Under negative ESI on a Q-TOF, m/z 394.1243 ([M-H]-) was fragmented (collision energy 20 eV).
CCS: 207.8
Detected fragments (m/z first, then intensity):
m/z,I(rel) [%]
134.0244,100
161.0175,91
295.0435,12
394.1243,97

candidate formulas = C10H22Cl2F3N9 (-2.9 ppm), C21H21N3O3S (+3.1 ppm), C14H28ClF2NO5S (-7.3 ppm), C14H23F5NO4P (+7.8 ppm); 135 CHNOPSFCl formulas within 10 ppm
formula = C21H21N3O3S
fragments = 161.0175 C8H5N2S-, 134.0244 C7H4NO2-
groups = amide, alcohol, benzene ring, pyridine, thiazole
smiles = O=C(Nc1ccc(OC2CCCCC2O)cc1)c1cnc(-c2ccncc2)s1
name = N-{4-[(2-hydroxycyclohexyl)oxy]phenyl}-2-(pyridin-4-yl)-1,3-thiazole-5-carboxamide
